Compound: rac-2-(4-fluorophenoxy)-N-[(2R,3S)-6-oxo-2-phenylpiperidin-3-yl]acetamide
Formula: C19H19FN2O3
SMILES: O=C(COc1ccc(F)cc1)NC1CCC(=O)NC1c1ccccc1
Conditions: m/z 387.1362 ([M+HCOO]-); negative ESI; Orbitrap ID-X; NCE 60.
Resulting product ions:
m/z Height annotation
168.0461 3 C8H7FNO2-
150.0719 9 C9H9FN-
111.0246 100 C6H4FO-
110.0407 36
44.9977 22
